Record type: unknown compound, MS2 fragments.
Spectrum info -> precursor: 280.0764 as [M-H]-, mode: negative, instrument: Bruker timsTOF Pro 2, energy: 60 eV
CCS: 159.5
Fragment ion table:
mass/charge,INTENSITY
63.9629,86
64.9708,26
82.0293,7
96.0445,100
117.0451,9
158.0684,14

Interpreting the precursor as [M-H]- gives M = 280.0764 + 1.0073, i.e. 281.0837 Da.
Q: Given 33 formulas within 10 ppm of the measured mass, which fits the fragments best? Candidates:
C12H15N3O3S +0.9 ppm, 100%
C9H16FN3O4S -3.1 ppm, 96%
C10H20NO4PS -4.9 ppm, 94%
C11H20ClNO3S -5.6 ppm, 94%
The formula C12H15N3O3S best accounts for the observed fragments, at +0.9 ppm and RDBE 7.
Fragment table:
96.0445 C5H6NO-, loss of C7H8N2O2S
82.0293 C4H4NO-, loss of C8H10N2O2S
64.9708 HO2S-, loss of C12H13N3O
63.9629 O2S-, loss of C12H14N3O
Rough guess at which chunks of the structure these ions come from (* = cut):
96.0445 *c1c(C)noc1C
Pretty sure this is Cc1noc(C)c1S(=O)(=O)NC(C)c1ccccn1 - formula checks out as C12H15N3O3S.
